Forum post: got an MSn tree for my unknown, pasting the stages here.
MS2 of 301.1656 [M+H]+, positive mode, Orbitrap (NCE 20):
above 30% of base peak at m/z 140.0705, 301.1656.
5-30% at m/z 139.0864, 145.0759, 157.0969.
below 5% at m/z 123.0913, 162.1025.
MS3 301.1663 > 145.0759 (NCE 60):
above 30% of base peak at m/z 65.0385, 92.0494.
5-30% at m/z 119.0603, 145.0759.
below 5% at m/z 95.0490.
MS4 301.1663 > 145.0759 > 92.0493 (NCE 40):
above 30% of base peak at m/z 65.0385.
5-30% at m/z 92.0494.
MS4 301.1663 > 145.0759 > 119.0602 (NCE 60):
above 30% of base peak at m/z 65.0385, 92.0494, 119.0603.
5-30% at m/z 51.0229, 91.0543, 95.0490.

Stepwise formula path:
C16H21N4O2+ -(C7H12N2O2)-> C9H9N2+ -(C3H3N)-> C6H6N+
C16H21N4O2+ -(C7H12N2O2)-> C9H9N2+ -(C2H2)-> C7H7N2+
FORMULA	C16H20N4O2
SMILES	CC(NC(=O)C1CCN(C)C(=O)C1)c1nc2ccccc2[nH]1
NAME	N-[(1S)-1-(1H-1,3-benzodiazol-2-yl)ethyl]-1-methyl-2-oxopiperidine-4-carboxamide
